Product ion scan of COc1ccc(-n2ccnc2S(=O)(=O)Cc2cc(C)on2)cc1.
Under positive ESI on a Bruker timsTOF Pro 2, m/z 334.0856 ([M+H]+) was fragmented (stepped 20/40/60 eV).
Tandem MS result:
96.045=0.083 [C5H6NO+] 131.061=0.145 [C8H7N2+] 147.068=0.077 159.056=0.168 [C9H7N2O+] 160.067=0.091 162.056=0.104 174.080=0.133 [C10H10N2O+] 175.087=0.139 [C10H11N2O+] 187.088=0.155 188.095=0.086 270.125=0.487 334.087=1.000 [C15H16N3O4S+]
